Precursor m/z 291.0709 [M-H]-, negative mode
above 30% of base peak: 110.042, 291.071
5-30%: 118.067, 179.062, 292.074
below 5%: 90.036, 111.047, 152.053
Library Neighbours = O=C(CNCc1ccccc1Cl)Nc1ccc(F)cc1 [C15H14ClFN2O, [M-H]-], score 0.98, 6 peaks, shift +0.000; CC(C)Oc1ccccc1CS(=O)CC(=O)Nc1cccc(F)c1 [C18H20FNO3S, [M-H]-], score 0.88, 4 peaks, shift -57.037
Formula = C15H14ClFN2O
Fragments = 179.062 C9H8FN2O-; 110.042 C6H5FN-
Smiles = c1c(F)cccc1NC(=O)CNCc1ccccc1Cl
Instrument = Bruker timsTOF Pro 2
Collision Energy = 20 eV
Ccs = 169.1
